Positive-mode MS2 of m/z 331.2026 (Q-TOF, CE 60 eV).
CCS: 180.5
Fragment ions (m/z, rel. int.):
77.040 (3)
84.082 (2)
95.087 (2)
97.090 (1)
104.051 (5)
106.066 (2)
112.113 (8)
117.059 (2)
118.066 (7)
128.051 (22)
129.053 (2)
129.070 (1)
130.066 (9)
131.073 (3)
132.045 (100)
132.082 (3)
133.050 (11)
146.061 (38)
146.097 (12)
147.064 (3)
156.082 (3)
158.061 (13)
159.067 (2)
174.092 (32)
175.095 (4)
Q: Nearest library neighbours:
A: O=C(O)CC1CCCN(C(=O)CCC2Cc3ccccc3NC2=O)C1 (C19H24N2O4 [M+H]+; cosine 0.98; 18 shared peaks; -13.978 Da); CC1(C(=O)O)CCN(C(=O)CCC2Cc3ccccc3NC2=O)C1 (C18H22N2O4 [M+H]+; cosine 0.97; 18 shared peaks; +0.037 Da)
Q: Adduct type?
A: [M+H]+
Q: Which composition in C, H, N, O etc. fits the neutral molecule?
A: C19H26N2O3
Q: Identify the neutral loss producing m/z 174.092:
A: C8H15NO2
Q: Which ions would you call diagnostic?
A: 77.040 = phenyl
Q: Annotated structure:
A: CC(C)(O)C1CCCN1C(=O)CCC1Cc2ccccc2NC1=O
